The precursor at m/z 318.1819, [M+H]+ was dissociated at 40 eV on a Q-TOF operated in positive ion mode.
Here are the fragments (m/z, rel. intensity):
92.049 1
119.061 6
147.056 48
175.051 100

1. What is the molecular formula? C17H23N3O3
2. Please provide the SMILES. CC(C)COC1CCN(C(=O)c2ccc3[nH]c(=O)n(C)c3c2)C1
